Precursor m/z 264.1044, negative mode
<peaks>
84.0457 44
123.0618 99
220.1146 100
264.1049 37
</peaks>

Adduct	[M-H]-
Candidate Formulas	C14H16FNO3 (+1.0 ppm), C12H18F3NS (+1.8 ppm), C9H20ClN5S (-4.2 ppm), C12H16ClN5 (+8.5 ppm); 16 CHNOPSFCl formulas within 10 ppm
Formula	C14H16FNO3
Precursor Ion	C14H15FNO3-
Fragments	220.1146 C13H15FNO-, 123.0618 C8H8F-, 84.0457 C4H6NO-
Neutral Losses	CO2 (carbon dioxide) to 220.1146
Name	1-{[2-(4-fluoro-2-methylphenyl)ethyl]carbamoyl}cyclopropane-1-carboxylic acid
Smiles	Cc1cc(F)ccc1CCNC(=O)C1(C(=O)O)CC1
Instrument	Bruker timsTOF Pro 2
Collision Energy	stepped 20/40/60 eV
Ccs	166.2
